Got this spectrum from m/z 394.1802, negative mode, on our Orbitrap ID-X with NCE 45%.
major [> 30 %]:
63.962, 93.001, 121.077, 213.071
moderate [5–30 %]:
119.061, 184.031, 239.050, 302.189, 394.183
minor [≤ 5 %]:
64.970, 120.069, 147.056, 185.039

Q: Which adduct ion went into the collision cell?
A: [M-H]-
Q: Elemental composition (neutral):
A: C19H29N3O4S
Q: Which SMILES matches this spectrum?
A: CCS(=O)(=O)Nc1ccc(NC(=O)NC2C(C)C(OC)C23CCC3)cc1C
